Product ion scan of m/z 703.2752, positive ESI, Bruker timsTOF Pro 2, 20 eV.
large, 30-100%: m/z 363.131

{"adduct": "[2M+Na]+", "neutral_mass": "340.1423", "formula": "C19H20N2O4"}
